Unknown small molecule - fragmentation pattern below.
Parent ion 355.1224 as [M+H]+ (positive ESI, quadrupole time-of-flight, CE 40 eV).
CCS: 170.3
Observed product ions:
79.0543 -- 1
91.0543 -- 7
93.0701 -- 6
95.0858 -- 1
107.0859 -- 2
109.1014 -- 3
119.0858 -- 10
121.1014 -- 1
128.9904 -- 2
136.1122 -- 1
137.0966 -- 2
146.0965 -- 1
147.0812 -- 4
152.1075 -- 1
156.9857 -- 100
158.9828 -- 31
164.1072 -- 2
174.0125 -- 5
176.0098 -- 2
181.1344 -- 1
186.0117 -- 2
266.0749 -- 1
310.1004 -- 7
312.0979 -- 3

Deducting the [M+H]+ adduct from the precursor gives 355.1224 - 1.0073 = 354.1151 Da.
We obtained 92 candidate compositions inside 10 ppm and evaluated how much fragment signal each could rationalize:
C12H17F3N4O5 +0.1 ppm, 99%
C17H20ClFN2O3 +1.3 ppm, 99%
C13H21F2N2O5P -1.4 ppm, 99%
Coverage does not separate C17H20ClFN2O3 from C12H17F3N4O5; the formula is C17H20ClFN2O3 (+1.3 ppm, RDBE 8).
Subformula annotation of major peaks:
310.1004 C16H18ClFNO2+, loss of formamide (or NH3 + CO) (CH3NO)
174.0125 C7H6ClFNO+, loss of C10H15NO2
156.9857 C7H3ClFO+, loss of C10H18N2O2
119.0858 C9H11+, loss of C8H10ClFN2O3
109.1014 C8H13+, loss of C9H8ClFN2O3
93.0701 C7H9+, loss of C10H12ClFN2O3
91.0543 C7H7+, loss of C10H14ClFN2O3
Spectrum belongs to (2R,5S)-5-[1-(2-chloro-6-fluorobenzoyl)piperidin-4-yl]oxolane-2-carboxamide (C17H20ClFN2O3); structure given as NC(=O)C1CCC(C2CCN(C(=O)c3c(F)cccc3Cl)CC2)O1.
